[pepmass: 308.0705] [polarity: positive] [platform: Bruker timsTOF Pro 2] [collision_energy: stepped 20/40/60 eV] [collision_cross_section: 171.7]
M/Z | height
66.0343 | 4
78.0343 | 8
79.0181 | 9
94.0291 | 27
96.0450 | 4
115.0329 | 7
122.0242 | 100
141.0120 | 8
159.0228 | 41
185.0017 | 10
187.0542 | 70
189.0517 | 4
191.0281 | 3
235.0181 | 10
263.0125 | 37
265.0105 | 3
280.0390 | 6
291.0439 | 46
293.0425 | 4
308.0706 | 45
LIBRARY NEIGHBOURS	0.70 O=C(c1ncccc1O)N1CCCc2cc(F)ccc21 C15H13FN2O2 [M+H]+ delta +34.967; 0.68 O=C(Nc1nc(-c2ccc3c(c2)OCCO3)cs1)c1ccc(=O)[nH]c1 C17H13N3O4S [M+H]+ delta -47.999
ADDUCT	[M+H]+
CANDIDATE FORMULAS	C13H13N3O4S (+1.8 ppm), C16H12F3NS (-3.4 ppm), C10H12ClF2N5O2 (-5.0 ppm); 61 CHNOPSFCl formulas within 10 ppm
FORMULA	C13H13N3O4S
NAME	ethyl 4-methyl-2-(6-oxo-1,6-dihydropyridine-3-amido)-1,3-thiazole-5-carboxylate
SMILES	CCOC(=O)c1sc(NC(=O)c2ccc(=O)[nH]c2)nc1C
